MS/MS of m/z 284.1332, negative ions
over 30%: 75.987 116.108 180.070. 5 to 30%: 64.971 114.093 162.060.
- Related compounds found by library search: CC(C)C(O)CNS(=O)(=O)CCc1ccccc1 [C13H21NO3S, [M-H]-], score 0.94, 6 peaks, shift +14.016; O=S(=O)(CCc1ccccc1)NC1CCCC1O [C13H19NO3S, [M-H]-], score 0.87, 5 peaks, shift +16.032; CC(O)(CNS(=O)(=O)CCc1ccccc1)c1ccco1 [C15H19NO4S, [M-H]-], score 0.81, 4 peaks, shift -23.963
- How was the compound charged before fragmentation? [M-H]-
- What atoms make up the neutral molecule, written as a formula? C14H23NO3S
- Fragment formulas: 180.070 C6H14NO3S-, 162.060 C6H12NO2S-, 116.108 C6H14NO-, 114.093 C6H12NO-, 75.987 CH2NOS-, 64.971 HO2S-
- Which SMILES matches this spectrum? CC(C)(C)C(O)CNS(=O)(=O)CCc1ccccc1
- Instrument: Bruker timsTOF Pro 2
- CE: 20 eV
- Collision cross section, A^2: 173.1
